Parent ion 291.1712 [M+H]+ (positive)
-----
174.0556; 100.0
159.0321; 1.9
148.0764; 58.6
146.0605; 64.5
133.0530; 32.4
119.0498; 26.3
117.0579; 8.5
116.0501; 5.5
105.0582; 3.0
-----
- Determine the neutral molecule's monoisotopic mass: 290.1630
- Which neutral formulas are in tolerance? C16H22N2O3 (+3.0 ppm), C15H27ClO3 (-3.3 ppm), C11H22F4N2O2 (+7.5 ppm); 15 CHNOPSFCl formulas within 10 ppm
- Write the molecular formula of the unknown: C16H22N2O3
- For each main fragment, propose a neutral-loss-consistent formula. 174.0556 C10H8NO2+, 148.0764 C9H10NO+, 146.0605 C9H8NO+, 133.0530 C8H7NO+, 117.0579 C8H7N+
- What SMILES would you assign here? CCCC(C)(CO)NC(=O)c1cc2cc(OC)ccc2[nH]1
- Instrument: Bruker timsTOF Pro 2
- Energy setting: 40 eV
- Collision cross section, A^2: 174.2
